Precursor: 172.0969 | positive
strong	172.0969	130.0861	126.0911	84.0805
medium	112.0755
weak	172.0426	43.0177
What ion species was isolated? [M+H]+. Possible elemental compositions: C8H13NO3 (+0.5 ppm). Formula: C8H13NO3. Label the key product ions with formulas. 130.0861 C6H12NO2+; 126.0911 C7H12NO+; 112.0755 C6H10NO+; 84.0805 C5H10N+. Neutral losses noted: C2H2O (ketene) to 130.0861, CH2O2 (formic acid (or H2O + CO)) to 126.0911. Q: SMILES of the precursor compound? C(=O)(O)C1(C)CCN(C(C)=O)C1. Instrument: Orbitrap ID-X. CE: NCE 20%.
